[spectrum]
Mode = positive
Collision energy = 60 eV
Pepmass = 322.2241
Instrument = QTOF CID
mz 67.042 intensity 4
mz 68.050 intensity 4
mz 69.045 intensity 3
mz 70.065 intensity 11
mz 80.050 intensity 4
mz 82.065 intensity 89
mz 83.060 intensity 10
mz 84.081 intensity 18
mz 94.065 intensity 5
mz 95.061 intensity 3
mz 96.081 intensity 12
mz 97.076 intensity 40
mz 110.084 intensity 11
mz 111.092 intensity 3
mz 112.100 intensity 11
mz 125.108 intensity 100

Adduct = [M+H]+
Formula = C16H27N5O2
Fragments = 125.108 C7H13N2+, 97.076 C5H9N2+, 82.065 C5H8N+
Smiles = CCc1nnc(C(C)N2CCN(CCC(=O)NC3CC3)CC2)o1
